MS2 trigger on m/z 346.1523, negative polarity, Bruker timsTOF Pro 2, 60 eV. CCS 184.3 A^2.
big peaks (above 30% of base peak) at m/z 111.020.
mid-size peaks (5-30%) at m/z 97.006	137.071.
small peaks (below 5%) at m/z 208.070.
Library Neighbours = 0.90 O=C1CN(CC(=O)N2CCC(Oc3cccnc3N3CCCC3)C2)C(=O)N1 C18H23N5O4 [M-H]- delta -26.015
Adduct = [M-H]-
Formula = C16H21N5O4
Precursor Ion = C16H20N5O4-
Fragments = 137.071 C7H9N2O-, 111.020 C4H3N2O2-, 97.006 C3HN2O2-
Name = 1-[2-(3-{[2-(dimethylamino)pyridin-3-yl]oxy}pyrrolidin-1-yl)-2-oxoethyl]imidazolidine-2,4-dione
Smiles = CN(C)c1ncccc1OC1CCN(C(=O)CN2CC(=O)NC2=O)C1
